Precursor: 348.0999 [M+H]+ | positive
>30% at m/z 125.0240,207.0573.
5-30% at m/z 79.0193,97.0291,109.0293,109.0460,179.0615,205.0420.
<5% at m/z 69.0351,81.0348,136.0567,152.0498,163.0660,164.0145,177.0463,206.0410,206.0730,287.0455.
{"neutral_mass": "347.0917", "formula": "C16H14FN3O5", "precursor_ion": "C16H15FN3O5+", "smiles": "O=C(O)c1ccc(CNC(=O)c2cc(N3CCNC3=O)ccc2F)o1", "instrument": "Bruker timsTOF Pro 2", "collision_energy": "40 eV", "ccs": "175.4"}
